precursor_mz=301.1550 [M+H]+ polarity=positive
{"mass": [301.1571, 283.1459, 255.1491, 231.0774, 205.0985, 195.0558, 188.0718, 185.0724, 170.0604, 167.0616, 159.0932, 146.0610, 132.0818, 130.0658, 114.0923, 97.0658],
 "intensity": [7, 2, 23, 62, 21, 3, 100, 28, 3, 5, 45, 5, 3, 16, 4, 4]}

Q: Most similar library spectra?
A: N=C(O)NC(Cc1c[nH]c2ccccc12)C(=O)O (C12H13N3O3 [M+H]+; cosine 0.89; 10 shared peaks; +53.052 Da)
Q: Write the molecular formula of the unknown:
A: C17H20N2O3
Q: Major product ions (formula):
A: 231.0774 C12H11N2O3+; 188.0718 C11H10NO2+; 159.0932 C10H11N2+
Q: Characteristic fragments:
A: 159.0932 = tryptophan immonium; 130.0658 = indolylmethyl (quinolinium)
Q: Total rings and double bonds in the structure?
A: 9
Q: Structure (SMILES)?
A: CC(C(=O)NC(Cc1c[nH]c2ccccc12)C(=O)O)C1CC1
Q: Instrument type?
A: Bruker timsTOF Pro 2
Q: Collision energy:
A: 20 eV
Q: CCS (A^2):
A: 235.3
